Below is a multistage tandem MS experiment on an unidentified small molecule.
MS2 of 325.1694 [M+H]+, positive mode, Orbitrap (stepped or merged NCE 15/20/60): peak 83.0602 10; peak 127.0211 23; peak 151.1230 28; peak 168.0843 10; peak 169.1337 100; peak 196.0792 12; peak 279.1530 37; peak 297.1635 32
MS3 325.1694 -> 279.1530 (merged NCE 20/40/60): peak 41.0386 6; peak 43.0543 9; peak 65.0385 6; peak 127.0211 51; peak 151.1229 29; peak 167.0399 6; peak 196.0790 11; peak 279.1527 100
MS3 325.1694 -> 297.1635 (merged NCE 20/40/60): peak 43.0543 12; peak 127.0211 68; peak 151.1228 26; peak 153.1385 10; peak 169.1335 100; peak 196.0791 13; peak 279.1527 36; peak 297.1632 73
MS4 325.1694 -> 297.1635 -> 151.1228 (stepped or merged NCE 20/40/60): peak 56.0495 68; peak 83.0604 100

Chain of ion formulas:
C15H25N4O2S+ -(H2N2O)-> C15H23N2OS+
C15H25N4O2S+ -(N2)-> C15H25N2O2S+ -(C6H10O2S)-> C9H15N2+
What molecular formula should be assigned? C15H24N4O2S. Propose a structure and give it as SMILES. CCCc1nnsc1C(=O)N1CCN(CC(O)C2CC2)CC1.
